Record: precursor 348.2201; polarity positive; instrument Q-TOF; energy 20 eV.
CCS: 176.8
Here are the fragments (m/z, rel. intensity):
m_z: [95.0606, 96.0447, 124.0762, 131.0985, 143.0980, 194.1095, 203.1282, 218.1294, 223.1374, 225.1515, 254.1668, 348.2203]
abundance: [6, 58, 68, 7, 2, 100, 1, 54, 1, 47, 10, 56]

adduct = [M+H]+
formula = C18H26FN5O
smiles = CCc1noc(C)c1CN(C)CC1CC(F)CN1Cc1cncnc1
